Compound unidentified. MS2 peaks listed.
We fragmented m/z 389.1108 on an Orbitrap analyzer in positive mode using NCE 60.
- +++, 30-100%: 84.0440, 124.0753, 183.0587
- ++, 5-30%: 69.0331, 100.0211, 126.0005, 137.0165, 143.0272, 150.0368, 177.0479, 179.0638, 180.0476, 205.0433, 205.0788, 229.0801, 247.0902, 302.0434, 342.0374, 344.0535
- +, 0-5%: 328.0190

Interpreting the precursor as [M+H]+ gives M = 389.1108 - 1.0073, i.e. 388.1035 Da.
Neutral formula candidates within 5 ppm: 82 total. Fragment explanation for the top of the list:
C15H21FN4O3S2 -1.0 ppm, 99%
C13H15F3N8OS -1.6 ppm, 99%
C12H19F3N4O5S +1.8 ppm, 94%
C18H20N4O2S2 +1.9 ppm, 99%
Tied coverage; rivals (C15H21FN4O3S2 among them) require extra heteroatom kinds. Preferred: C18H20N4O2S2, +1.9 ppm, RDBE 11.
Sub-formulas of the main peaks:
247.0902 C13H15N2OS+, loss of C5H6N2OS
183.0587 C8H11N2OS+, loss of C10H10N2OS
179.0638 C9H11N2S+, loss of C9H10N2O2S
177.0479 C9H9N2S+, loss of C9H12N2O2S
84.0440 C4H6NO+, loss of C14H15N3OS2
Matched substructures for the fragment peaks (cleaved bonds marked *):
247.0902 *C(CC)C(=O)Nc1sc2c(c1C#N)CCCC2
183.0587 *C(CC)Sc1nc(=O)cc(C)[nH]1
179.0638 *Nc1sc2c(c1C#N)CCCC2
177.0479 *Nc1sc2c(c1C#N)CCCC2
Annotation: C1CCc2sc(NC(=O)C(CC)Sc3nc(=O)cc(C)[nH]3)c(C#N)c2C1, C18H20N4O2S2
